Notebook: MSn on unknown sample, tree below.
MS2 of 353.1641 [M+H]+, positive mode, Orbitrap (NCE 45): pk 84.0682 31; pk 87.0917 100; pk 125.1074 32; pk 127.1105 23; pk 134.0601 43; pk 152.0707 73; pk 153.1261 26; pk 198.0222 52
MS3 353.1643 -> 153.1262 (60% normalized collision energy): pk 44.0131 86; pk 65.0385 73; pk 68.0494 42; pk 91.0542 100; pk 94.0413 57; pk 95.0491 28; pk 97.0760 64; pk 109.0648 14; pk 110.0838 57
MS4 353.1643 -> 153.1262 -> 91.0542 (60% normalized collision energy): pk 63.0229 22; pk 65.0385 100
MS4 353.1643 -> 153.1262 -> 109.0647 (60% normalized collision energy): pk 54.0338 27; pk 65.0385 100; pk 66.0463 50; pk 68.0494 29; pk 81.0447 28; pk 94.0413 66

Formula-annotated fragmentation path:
C16H25N4O3S+ -(C8H10NO3S)-> C8H15N3+ -(CH8N3)-> C7H7+
Empirical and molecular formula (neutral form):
C16H24N4O3S
Elucidated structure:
Cc1ccc(S(=O)(=O)N2CCC(N3CCNCC3)C2)cc1C(N)=O
